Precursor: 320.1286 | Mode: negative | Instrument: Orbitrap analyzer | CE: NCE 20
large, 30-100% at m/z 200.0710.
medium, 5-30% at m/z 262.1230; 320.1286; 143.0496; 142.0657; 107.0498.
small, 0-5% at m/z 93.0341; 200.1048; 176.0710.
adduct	[M-H]-
neutral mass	321.1365
formula	C20H19NO3
precursor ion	C20H18NO3-
fragments	200.0710 C12H10NO2-; 143.0496 C10H7O-; 142.0657 C10H8N-; 107.0498 C7H7O-
smiles	O=C(COc1ccc2ccccc2c1)NCCc1cccc(O)c1
